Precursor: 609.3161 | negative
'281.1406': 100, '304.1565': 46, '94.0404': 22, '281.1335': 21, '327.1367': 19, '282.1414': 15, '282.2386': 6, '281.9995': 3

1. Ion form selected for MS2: [2M-H]-
2. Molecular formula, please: C17H23NO4
3. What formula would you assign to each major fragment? 304.1565 C17H22NO4-
4. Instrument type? Bruker timsTOF Pro 2
5. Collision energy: 40 eV
6. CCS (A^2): 241.2
